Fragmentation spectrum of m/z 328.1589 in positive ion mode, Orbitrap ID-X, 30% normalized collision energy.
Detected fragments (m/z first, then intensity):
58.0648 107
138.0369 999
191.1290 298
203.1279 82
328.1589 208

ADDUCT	[M+H]+
FORMULA	C17H21N5S
PRECURSOR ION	C17H22N5S+
FRAGMENTS	191.1290 C10H15N4+; 138.0369 C7H8NS+; 58.0648 C3H8N+
SMILES	s1c(CN2CC3CN(c4ncccn4)CC3C2)nc2c1CCC2
